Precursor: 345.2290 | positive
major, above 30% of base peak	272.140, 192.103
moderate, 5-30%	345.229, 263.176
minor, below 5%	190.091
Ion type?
[M+H]+
Exact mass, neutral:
344.2212
Chemical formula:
C19H28N4O2
Give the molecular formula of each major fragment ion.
272.140 C15H18N3O2+; 263.176 C15H23N2O2+; 192.103 C11H14NO2+
Unsaturation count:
8
Top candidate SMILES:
CCN(CC)Cc1ccc(C(=O)N2CCCC2Cn2cc(C)cn2)o1
Q: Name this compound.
diethyl[(5-{2-[(4-methyl-1H-pyrazol-1-yl)methyl]pyrrolidine-1-carbonyl}furan-2-yl)methyl]amine
MS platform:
Bruker timsTOF Pro 2
Energy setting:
20 eV
CCS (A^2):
181.9
